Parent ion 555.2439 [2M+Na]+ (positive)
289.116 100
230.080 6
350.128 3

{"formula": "C13H18N2O4", "precursor_ion": "C26H36N4NaO8+", "fragments": "289.116 C13H18N2NaO4+; 230.080 C11H13NNaO3+", "smiles": "o1c(C)ccc1C(=O)N1CCCC(O)(CC(N)=O)C1", "name": "2-[3-hydroxy-1-(5-methylfuran-2-carbonyl)piperidin-3-yl]acetamide", "instrument": "Bruker timsTOF Pro 2", "collision_energy": "20/40/60 eV combined", "ccs": "223.5"}
